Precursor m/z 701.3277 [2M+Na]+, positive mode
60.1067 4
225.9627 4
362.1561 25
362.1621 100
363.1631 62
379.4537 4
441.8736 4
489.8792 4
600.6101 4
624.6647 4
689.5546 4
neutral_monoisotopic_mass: 339.1695. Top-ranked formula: C18H21N5O2. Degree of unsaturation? 11. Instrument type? Bruker timsTOF Pro 2. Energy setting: 60 eV. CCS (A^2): 256.4.
